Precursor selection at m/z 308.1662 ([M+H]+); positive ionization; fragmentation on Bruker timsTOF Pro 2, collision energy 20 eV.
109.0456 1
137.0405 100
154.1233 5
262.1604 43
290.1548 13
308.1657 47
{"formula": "C17H22FNO3", "fragments": "290.1548 C17H21FNO2+, 262.1604 C16H21FNO+, 154.1233 C9H16NO+, 137.0405 C8H6FO+", "neutral_losses": "H2O (water) to 290.1548, CH2O2 (formic acid (or H2O + CO)) to 262.1604", "groups": "carboxylic acid, amide, benzene ring, piperidine, aryl fluoride", "name": "2-[1-(4-fluoro-3-methylbenzoyl)piperidin-3-yl]-2-methylpropanoic acid", "smiles": "Cc1cc(C(=O)N2CCCC(C(C)(C)C(=O)O)C2)ccc1F"}
